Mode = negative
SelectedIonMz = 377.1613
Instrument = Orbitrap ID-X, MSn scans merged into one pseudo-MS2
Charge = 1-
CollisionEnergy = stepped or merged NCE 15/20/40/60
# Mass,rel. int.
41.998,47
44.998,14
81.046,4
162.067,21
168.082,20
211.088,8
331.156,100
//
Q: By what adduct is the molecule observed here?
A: [M+HCOO]-
Q: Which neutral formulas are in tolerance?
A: C12H24N6O3S (+0.1 ppm), C16H25FO6 (-1.3 ppm), C20H20N4O (-1.8 ppm), C15H20F4N4 (+2.1 ppm); 21 CHNOPSFCl formulas within 5 ppm
Q: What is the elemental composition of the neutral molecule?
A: C20H20N4O
Q: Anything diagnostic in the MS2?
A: 41.998 = cyanate
Q: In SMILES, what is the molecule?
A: O=C(NC1CCc2nc[nH]c2C1)c1cc(C2CC2)nc2ccccc12
